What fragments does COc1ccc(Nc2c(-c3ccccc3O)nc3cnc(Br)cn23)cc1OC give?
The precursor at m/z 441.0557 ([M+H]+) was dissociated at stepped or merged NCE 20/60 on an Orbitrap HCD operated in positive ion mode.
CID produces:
441.055 | 100% <C20H18BrN4O3+>
174.950 | 15%
201.961 | 15%
277.992 | 13%
152.070 | 10% <C8H10NO2+>
138.055 | 10% <C7H8NO2+>
125.059 | 9% <C7H9O2+>
183.950 | 5%
95.049 | 3% <C6H7O+>
153.078 | 3%
